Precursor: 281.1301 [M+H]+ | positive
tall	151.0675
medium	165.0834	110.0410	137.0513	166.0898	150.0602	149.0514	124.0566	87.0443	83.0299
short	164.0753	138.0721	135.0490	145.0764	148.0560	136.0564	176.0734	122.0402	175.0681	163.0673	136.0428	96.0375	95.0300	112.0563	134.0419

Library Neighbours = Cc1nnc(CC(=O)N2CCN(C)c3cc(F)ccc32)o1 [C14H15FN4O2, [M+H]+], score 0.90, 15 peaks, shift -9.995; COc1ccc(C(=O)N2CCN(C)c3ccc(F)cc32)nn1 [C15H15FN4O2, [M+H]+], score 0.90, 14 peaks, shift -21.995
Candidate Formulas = C16H21ClO2 (-0.7 ppm), C14H17FN2O3 (+1.8 ppm), C12H22FO4P (-4.1 ppm), C7H20N8S2 (-8.6 ppm); 24 CHNOPSFCl formulas within 10 ppm
Formula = C14H17FN2O3
Fragments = 166.0898 C9H11FN2+, 165.0834 C9H10FN2+, 151.0675 C8H8FN2+, 137.0513 C7H6FN2+, 110.0410 C6H5FN+
Smiles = CN1CCN(C(=O)C2COCCO2)c2cc(F)ccc21
Instrument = Bruker timsTOF Pro 2
Collision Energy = 60 eV
Ccs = 158.7
